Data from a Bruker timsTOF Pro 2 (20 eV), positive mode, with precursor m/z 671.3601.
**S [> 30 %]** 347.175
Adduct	[2M+Na]+
Formula	C17H25FN2O3
Fragments	347.175 C17H25FN2NaO3+
